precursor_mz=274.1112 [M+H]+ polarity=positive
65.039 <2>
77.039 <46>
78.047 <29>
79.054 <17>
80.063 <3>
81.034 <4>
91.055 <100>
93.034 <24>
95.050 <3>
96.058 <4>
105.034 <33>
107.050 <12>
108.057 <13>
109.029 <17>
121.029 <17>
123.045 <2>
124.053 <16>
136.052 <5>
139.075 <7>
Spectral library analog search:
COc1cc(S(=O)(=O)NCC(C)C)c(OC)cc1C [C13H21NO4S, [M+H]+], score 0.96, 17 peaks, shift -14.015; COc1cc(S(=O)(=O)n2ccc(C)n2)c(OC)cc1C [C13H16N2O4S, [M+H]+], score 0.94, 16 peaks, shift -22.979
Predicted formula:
C12H19NO4S
Structure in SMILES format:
CCCNS(=O)(=O)c1cc(OC)c(C)cc1OC
Instrument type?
Bruker timsTOF Pro 2
Which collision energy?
60 eV
